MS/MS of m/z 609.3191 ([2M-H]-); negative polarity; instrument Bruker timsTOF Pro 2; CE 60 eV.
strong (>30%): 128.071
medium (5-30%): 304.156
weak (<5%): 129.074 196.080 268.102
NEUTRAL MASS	305.1627
FORMULA	C17H23NO4
FRAGMENTS	304.156 C17H22NO4-; 128.071 C6H10NO2-
SMILES	CC(C)Oc1cccc(CC(=O)N2CCC(C(=O)O)CC2)c1
